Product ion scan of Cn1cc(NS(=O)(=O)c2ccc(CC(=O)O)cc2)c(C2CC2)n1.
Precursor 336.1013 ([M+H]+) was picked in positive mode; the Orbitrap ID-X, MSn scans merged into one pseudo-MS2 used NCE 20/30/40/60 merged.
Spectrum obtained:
69.0446 | 27,
70.0524 | 21,
95.0601 | 33 = C5H7N2+,
109.0759 | 79 = C6H9N2+,
119.0602 | 50 = C7H7N2+,
136.0868 | 84 = C7H10N3+,
137.0945 | 55 = C7H11N3+,
336.1012 | 100 = C15H18N3O4S+
